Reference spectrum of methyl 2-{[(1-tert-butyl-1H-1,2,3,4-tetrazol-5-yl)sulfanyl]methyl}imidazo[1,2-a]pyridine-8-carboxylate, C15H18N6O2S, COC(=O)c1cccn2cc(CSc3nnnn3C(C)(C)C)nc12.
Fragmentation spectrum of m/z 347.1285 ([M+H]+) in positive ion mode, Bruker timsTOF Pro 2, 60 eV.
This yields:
# +++ (>30%)
130.053 161.018 162.025 163.051 189.012 189.067
# ++ (5-30%)
129.046 158.048
Ion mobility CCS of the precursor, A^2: 178.6
